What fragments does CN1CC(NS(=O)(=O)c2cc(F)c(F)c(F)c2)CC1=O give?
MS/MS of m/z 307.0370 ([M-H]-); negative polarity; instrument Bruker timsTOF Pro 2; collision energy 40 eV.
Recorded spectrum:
strong (>30%): 146.0224 209.9838
medium (5-30%): 147.0068 131.0117 194.9723 77.9656 106.0104
weak (<5%): 111.0566
